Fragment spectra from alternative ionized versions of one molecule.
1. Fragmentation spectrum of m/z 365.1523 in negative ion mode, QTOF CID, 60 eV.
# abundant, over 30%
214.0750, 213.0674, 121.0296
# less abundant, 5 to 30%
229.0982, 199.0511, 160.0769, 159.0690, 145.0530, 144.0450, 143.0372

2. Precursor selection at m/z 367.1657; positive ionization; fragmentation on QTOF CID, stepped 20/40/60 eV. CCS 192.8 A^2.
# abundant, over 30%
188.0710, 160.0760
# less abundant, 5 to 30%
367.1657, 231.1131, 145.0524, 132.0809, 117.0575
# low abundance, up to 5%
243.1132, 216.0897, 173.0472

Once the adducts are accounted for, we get 366.1596 from 365.1523 as [M-H]-, 366.1584 from 367.1657 as [M+H]+.
Formula	C21H22N2O4
Fragments	from the [M-H]- precursor, 214.0750 C12H10N2O2-; 213.0674 C12H9N2O2-; 159.0690 C10H9NO-; 145.0530 C9H7NO-; 121.0296 C7H5O2-
Smiles	COc1ccc2c(c1)OCCN(C(=O)c1ccc3c(c1)NC(=O)C3(C)C)C2
